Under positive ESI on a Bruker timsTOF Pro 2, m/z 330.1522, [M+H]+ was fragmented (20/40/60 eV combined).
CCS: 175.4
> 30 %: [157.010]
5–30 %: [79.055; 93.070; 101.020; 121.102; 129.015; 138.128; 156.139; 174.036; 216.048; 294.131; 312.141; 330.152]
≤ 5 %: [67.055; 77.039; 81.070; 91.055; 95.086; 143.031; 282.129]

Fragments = 312.141 C16H20F2NO3+, 294.131 C16H18F2NO2+, 157.010 C7H3F2O2+
Neutral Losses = H2O (water) to 312.141, H4O2 (two waters) to 294.131
Formula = C16H21F2NO4
Rdbe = 6
Smiles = O=C(NC(CO)C(O)C1CCCCC1)c1ccc(O)c(F)c1F
